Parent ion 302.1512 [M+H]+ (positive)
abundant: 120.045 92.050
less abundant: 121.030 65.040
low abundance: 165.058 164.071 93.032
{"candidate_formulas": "C14H24NO4P (-1.2 ppm), C16H19N3O3 (+4.3 ppm), C13H20F5NO (-8.6 ppm); 29 CHNOPSFCl formulas within 10 ppm", "formula": "C16H19N3O3", "fragments": "121.030 C7H5O2+; 120.045 C7H6NO+; 92.050 C6H6N+", "smiles": "CC(=O)Nc1ccc(C(=O)OCCn2nc(C)cc2C)cc1", "instrument": "Bruker timsTOF Pro 2", "collision_energy": "60 eV", "ccs": "175.3"}
